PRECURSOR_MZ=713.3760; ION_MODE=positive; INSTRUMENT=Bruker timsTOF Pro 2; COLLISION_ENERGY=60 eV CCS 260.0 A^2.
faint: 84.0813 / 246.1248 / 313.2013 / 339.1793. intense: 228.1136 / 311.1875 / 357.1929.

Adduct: [2M+H]+
Formula: C19H24N4O3
Fragments: 357.1929 C19H25N4O3+; 311.1875 C18H23N4O+; 228.1136 C13H14N3O+; 84.0813 C5H10N+
Smiles: Cc1nc(C(=O)N2CCCCC2C(=O)O)nn1-c1ccccc1C(C)C
